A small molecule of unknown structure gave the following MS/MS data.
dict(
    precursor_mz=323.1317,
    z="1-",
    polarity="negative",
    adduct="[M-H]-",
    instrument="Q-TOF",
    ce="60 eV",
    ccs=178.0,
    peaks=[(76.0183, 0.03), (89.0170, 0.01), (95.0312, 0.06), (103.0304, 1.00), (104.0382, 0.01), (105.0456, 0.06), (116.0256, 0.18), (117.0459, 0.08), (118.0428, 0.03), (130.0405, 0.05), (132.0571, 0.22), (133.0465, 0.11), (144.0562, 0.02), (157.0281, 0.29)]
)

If [M-H]- is correct, the neutral compound is 323.1317 + 1.0073 = 324.1390 Da.
Elemental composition C18H17FN4O (+1.0 ppm, RDBE 12), picked from 46 formulas within 10 ppm.
Assign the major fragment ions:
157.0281 C8H3N3O-, loss of C10H13FN
133.0465 C9H6F-, loss of C9H10N4O
132.0571 C7H6N3-, loss of C11H10FNO
116.0256 C6H2N3-, loss of C12H14FNO
103.0304 C6H3N2-, loss of C12H13FN2O
Fragment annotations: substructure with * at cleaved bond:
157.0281 *C(=O)CN(*)c1ccc(C#N)cn1
133.0465 *C1CCc2cc(F)ccc21
132.0571 *N(C)c1ccc(C#N)cn1
116.0256 *N(*)c1ccc(C#N)cn1
Output: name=2-[(5-cyanopyridin-2-yl)(methyl)amino]-N-(5-fluoro-2,3-dihydro-1H-inden-1-yl)acetamide; formula=C18H17FN4O; smiles=CN(CC(=O)NC1CCc2cc(F)ccc21)c1ccc(C#N)cn1
